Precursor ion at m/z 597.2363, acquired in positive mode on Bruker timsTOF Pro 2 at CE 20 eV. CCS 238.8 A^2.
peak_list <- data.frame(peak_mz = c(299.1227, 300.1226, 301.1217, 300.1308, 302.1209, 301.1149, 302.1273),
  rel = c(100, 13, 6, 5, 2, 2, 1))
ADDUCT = [2M+H]+
FORMULA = C14H19FN2O2S
